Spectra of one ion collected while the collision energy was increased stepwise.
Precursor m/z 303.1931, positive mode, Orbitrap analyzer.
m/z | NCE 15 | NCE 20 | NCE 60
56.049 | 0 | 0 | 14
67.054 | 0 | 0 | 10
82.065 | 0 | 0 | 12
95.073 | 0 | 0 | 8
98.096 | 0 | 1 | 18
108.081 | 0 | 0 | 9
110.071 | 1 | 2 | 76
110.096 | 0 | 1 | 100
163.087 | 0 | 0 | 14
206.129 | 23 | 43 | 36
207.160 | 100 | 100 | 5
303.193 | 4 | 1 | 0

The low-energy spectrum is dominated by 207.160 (C11H19N4+), the high-energy spectrum by 110.096 (C7H12N+).
Question: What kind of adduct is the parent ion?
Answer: [M+H]+
Question: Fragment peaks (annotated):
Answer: 207.160 C11H19N4+; 206.129 C11H16N3O+; 163.087 C9H11N2O+; 110.096 C7H12N+; 110.071 C5H8N3+; 98.096 C6H12N+; 82.065 C5H8N+; 56.049 C3H6N+
Question: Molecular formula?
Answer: C15H22N6O
Question: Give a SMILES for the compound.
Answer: Cc1nnc(CN2CCC(COc3ncccn3)CC2)n1C
